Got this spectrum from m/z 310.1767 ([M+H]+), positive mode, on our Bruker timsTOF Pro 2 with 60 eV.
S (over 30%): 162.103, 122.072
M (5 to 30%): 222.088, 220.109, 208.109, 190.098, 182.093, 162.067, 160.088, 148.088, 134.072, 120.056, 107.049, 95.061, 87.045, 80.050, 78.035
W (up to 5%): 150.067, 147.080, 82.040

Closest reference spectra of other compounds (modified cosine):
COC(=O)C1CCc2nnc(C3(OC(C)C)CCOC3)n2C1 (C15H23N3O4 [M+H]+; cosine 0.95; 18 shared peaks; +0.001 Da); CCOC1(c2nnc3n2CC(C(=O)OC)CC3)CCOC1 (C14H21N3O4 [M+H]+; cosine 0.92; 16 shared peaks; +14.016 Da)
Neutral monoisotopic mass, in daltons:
309.1689
Which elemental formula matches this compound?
C15H23N3O4
Identify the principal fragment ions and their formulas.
182.093 C8H12N3O2+, 162.103 C9H12N3+, 162.067 C8H8N3O+, 148.088 C8H10N3+, 122.072 C6H8N3+
Compute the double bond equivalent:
6
Resolved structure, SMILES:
COC(=O)C1CCn2c(nnc2C2(OC(C)C)CCOC2)C1
